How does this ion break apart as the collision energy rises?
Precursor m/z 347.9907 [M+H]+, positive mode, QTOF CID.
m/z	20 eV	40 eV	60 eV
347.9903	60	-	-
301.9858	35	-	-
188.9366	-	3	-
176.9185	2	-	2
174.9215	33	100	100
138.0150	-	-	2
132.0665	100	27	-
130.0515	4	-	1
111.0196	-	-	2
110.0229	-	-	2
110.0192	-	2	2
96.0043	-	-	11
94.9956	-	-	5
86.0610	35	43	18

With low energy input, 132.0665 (C5H10NO3+) is the prominent product ion; with high energy input, 174.9215 (C5H4BrS+) is.
FRAGMENTS	301.9858 C11H13BrNO2S+, 174.9215 C5H4BrS+, 132.0665 C5H10NO3+, 96.0043 C5H4S+, 86.0610 C4H8NO+
FORMULA	C12H14BrNO4S
SMILES	O=C(O)C1CN(C(=O)CCc2cc(Br)cs2)CCO1
